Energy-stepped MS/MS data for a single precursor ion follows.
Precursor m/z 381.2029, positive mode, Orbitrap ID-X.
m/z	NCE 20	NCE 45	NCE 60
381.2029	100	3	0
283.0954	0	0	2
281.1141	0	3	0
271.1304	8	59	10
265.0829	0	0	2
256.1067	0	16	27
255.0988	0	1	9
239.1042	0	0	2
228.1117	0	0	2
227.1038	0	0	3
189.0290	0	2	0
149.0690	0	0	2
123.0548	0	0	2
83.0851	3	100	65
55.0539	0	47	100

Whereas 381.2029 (C20H25N6O2+) is the most intense fragment under gentle conditions, 55.0539 (C4H7+) prevails under harsh ones.
adduct	[M+H]+
fragments	271.1304 C13H15N6O+, 83.0851 C6H11+, 55.0539 C4H7+
formula	C20H24N6O2
smiles	COc1ccc(Nc2ncnc3c2cnn3C)cc1NC(=O)C1CCCCC1
